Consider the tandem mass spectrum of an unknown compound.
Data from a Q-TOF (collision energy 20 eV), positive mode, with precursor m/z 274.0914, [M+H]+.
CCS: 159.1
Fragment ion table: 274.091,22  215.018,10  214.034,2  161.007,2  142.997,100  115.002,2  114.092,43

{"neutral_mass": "273.0835", "precursor_ion": "C12H17FNO3S+", "formula": "C12H16FNO3S", "rdbe": "5", "smiles": "CCCNC(=O)CCS(=O)(=O)c1ccc(F)cc1", "name": "3-(4-fluorobenzenesulfonyl)-N-propylpropanamide"}
